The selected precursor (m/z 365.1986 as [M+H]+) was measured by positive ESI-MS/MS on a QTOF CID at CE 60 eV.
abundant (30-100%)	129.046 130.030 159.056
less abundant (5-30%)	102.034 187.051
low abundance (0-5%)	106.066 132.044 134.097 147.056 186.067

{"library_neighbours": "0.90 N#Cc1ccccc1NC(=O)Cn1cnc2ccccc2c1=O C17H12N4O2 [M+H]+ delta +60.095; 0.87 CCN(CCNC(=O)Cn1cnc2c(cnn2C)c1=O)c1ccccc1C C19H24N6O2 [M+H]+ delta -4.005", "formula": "C21H24N4O2", "groups": "amide; aniline nitrogen; benzene ring; pyrimidine", "smiles": "C(C(=O)NCCCN(CC)c1ccccc1)n1cnc2ccccc2c1=O"}
